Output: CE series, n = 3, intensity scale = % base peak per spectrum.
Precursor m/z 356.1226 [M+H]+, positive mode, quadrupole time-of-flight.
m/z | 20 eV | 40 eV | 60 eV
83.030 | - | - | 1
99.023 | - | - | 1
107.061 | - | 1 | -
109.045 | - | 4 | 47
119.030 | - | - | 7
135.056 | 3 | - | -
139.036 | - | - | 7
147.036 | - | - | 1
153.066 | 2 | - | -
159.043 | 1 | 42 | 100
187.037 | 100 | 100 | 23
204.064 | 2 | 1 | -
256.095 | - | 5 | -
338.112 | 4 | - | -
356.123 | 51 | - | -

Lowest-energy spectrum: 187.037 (C9H6F3O+) on top. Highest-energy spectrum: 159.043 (C8H6F3+) on top.
1. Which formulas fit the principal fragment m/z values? 187.037 C9H6F3O+; 159.043 C8H6F3+
2. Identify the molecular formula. C16H16F3N3O3
3. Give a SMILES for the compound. Cc1cc(C(F)(F)F)ccc1C(=O)NC1COCC1Oc1cn[nH]c1
4. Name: 2-methyl-N-[(3S,4S)-4-(1H-pyrazol-4-yloxy)oxolan-3-yl]-4-(trifluoromethyl)benzamide
